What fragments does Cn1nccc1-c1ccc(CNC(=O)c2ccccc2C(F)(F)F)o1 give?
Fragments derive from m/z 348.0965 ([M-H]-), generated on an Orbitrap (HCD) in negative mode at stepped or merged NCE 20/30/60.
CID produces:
**STRONG (>30%)** 41.998 [CNO-] 145.026 [C7H4F3-] 348.096 [C17H13F3N3O2-]
**MEDIUM (5-30%)** 168.026 189.016
**WEAK (<5%)** 146.024 202.062 [C10H8N3O2-] 308.083 [C17H11FN3O2-]
